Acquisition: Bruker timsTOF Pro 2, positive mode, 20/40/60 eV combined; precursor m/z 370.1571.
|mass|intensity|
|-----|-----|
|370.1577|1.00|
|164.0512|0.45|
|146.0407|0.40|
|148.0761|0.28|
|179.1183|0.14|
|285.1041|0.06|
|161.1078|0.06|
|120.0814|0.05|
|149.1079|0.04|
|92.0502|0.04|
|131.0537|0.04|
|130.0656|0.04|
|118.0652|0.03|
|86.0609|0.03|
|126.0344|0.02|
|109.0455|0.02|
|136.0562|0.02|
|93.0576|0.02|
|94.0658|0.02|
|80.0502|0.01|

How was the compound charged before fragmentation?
[M+H]+
Base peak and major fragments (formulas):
285.1041 C16H14FN2O2+, 179.1183 C10H15N2O+, 164.0512 C9H7FNO+, 161.1078 C10H13N2+, 148.0761 C9H10NO+, 146.0407 C9H5FN+, 130.0656 C9H8N+, 118.0652 C8H8N+
Deduce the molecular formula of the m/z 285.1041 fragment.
C16H14FN2O2+
Key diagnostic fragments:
109.0455 = fluorobenzyl
Molecular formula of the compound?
C20H20FN3O3
double_bond_equivalents:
12
Any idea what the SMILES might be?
CN(C(=O)C1CC(=O)Nc2cc(F)ccc21)C1CCOC1c1cccnc1
